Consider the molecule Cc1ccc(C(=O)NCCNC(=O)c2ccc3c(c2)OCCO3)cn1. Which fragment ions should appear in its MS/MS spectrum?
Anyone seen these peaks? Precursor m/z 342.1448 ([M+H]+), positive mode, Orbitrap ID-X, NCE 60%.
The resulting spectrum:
ABUNDANT (above 30% of base peak)	163.038
LESS ABUNDANT (5-30%)	107.012 153.054
LOW ABUNDANCE (below 5%)	79.054
